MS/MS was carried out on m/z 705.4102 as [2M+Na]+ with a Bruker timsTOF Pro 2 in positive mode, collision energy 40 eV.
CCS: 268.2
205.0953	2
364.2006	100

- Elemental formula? C20H27N3O2
- Label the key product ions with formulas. 364.2006 C20H27N3NaO2+
- Annotated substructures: amide; urea; benzene ring; piperidine; alkyne
- Structure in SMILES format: C#CCN(Cc1ccc(C)cc1)C(=O)NCCC(=O)N1CCCCC1
